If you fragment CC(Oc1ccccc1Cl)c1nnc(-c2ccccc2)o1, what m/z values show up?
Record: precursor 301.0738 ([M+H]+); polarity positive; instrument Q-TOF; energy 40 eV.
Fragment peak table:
**Strong (>30%)** 105.0340 173.0719 174.0791
**Medium (5-30%)** 77.0388 91.0545 115.0548 117.0704 118.0532 130.0656
**Weak (<5%)** 91.0418 103.0418 155.0268
